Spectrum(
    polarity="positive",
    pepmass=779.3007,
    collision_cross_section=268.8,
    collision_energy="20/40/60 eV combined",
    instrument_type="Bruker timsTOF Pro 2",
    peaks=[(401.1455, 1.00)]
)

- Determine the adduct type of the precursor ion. [2M+Na]+
- Composition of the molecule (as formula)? C20H21F3N2O2
